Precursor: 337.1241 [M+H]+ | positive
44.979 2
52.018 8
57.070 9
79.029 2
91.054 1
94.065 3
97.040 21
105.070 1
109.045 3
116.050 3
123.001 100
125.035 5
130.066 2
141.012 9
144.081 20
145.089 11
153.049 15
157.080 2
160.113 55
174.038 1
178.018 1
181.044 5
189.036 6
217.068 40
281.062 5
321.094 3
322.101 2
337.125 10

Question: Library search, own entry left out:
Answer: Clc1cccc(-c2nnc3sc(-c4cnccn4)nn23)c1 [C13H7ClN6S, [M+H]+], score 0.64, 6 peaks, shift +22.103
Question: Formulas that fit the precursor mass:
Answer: C13H19ClF2N4O2 (+1.1 ppm), C14H25O5PS (+2.4 ppm), C17H16N6S (+3.3 ppm), C9H21FN2O10 (-3.6 ppm); 36 CHNOPSFCl formulas within 5 ppm
Question: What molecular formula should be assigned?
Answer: C17H16N6S
Question: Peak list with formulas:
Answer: 281.062 C13H9N6S+; 57.070 C4H9+
Question: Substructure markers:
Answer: 57.070 = butyl cation
Question: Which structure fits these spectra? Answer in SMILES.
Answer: CC(C)(C)c1ccc(-c2nnc3sc(-c4cnccn4)nn23)cc1
Question: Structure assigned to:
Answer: 3-(4-tert-butylphenyl)-6-(2-pyrazinyl)[1,2,4]triazolo[3,4-b][1,3,4]thiadiazole
Question: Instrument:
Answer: Orbitrap ID-X
Question: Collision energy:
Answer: 60% (normalized)
